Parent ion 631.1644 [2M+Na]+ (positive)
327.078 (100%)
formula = C15H16N2O3S
instrument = Bruker timsTOF Pro 2
collision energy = 60 eV
ccs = 247.7
